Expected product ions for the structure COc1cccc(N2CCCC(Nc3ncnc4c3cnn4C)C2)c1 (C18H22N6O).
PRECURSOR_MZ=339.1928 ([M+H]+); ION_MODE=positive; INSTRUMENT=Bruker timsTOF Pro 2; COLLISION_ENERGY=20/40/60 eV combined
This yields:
peak 190.123 / 100 [C12H16NO+] | peak 339.194 / 88 [C18H23N6O+] | peak 216.125 / 86 [C11H14N5+] | peak 162.090 / 23 [C10H12NO+] | peak 174.079 / 22 [C8H8N5+] | peak 188.103 / 21 | peak 175.097 / 18 [C9H11N4+] | peak 134.061 / 17 [C8H8NO+] | peak 107.050 / 11 [C7H7O+] | peak 147.104 / 10 [C10H13N+] | peak 160.076 / 8 [C10H10NO+] | peak 146.097 / 8 [C10H12N+] | peak 133.052 / 6 [C6H5N4+] | peak 77.039 / 5 [C6H5+] | peak 136.076 / 5 [C8H10NO+]
Collision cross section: 182.6
